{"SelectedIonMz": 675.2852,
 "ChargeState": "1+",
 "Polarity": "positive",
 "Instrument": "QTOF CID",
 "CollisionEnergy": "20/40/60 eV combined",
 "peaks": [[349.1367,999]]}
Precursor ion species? [2M+Na]+. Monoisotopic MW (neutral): 326.1467. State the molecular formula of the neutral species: C14H17F3N6. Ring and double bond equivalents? 8.
